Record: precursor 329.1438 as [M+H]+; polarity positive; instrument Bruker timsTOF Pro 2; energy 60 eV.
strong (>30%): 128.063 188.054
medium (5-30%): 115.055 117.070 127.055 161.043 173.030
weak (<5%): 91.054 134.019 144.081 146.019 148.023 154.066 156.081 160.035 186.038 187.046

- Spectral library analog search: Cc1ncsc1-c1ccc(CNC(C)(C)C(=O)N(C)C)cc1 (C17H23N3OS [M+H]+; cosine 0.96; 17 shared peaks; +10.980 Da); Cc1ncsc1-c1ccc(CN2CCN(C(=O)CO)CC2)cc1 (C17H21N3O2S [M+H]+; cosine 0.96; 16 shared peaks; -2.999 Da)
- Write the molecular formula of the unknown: C17H20N4OS
- Annotate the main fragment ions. 188.054 C11H10NS+; 173.030 C10H7NS+; 128.063 C10H8+; 117.070 C9H9+; 115.055 C9H7+
- Motif-indicating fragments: 91.054 = benzyl/tropylium
- What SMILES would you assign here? c1cc(CN2CC(N3CCNC3=O)C2)ccc1-c1scnc1C
- Structure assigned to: 1-(1-{[4-(4-methyl-1,3-thiazol-5-yl)phenyl]methyl}azetidin-3-yl)imidazolidin-2-one
